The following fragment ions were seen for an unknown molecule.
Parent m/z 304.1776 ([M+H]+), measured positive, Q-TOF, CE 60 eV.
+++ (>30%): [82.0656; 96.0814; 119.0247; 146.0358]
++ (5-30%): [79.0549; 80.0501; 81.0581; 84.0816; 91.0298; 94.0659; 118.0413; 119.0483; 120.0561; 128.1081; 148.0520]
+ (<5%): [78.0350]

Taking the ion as [M+H]+, the neutral mass is 304.1776 - 1.0073 = 303.1703 Da.
The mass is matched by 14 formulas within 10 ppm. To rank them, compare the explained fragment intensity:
C15H21N5O2 +2.6 ppm, 100%
C12H22FN5O3 -1.1 ppm, 94%
C10H22ClN9 +5.5 ppm, 85%
C13H26N3O3P -2.8 ppm, 69%
C14H26ClN3O2 -3.4 ppm, 68%
Result: C15H21N5O2 explains the most MS/MS signal at +2.6 ppm, RDBE 8.
Fragment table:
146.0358 C7H4N3O+, loss of C8H18N2O
96.0814 C6H10N+, loss of C9H12N4O2
94.0659 C6H8N+, loss of C9H14N4O2
82.0656 C5H8N+, loss of C10H14N4O2
80.0501 C5H6N+, loss of C10H16N4O2
ID: COC1CC(CN(C)C(=O)c2ccc3nncn3c2)N(C)C1  FORMULA: C15H21N5O2
